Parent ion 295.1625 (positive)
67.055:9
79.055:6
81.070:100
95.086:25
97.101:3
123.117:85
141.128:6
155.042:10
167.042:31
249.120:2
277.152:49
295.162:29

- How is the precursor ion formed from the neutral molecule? [M+H]+
- Which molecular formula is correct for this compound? C16H20F2N2O
- So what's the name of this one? 3,5-difluoro-4-({[1-(2-hydroxyethyl)cyclohexyl]methyl}amino)benzonitrile
- Please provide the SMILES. N#Cc1cc(F)c(NCC2(CCO)CCCCC2)c(F)c1
- MS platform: Bruker timsTOF Pro 2
- Which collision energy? 20 eV
